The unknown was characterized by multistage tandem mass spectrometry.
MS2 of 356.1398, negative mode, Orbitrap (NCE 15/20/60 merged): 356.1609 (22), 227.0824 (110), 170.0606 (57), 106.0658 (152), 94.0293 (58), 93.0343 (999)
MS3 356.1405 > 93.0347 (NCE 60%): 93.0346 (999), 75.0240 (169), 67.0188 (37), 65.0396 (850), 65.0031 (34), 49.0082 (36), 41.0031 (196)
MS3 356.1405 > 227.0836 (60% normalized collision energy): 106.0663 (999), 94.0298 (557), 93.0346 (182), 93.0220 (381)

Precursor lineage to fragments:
C22H18N3O2- -(C16H13N3O)-> C6H5O-
C22H18N3O2- -(C9H7N)-> C13H11N2O2-
Which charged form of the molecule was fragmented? [M-H]-
Formula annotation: C22H19N3O2
Structure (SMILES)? CN(Cc1cc2ccccc2[nH]1)C(=O)c1cnccc1Oc1ccccc1
